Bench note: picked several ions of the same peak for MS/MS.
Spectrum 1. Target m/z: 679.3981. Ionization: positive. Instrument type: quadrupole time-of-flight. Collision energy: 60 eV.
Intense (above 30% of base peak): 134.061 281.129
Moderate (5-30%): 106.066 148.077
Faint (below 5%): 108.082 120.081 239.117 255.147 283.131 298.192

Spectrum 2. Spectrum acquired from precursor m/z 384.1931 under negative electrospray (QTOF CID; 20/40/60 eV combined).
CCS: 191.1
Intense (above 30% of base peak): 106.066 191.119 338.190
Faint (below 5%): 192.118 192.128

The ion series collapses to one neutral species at 339.1954 from 679.3981 as [2M+H]+, 339.1949 from 384.1931 as [M+HCOO]-.
Formula: C20H25N3O2
Fragments: from the [M+HCOO]- precursor, 338.190 C20H24N3O2-, 191.119 C11H15N2O-, 106.066 C7H8N-
Name: 4-{[(4-acetamidophenyl)methyl]amino}-2-methyl-N-(propan-2-yl)benzamide
Smiles: Cc1cc(NCc2ccc(NC(C)=O)cc2)ccc1C(=O)NC(C)C
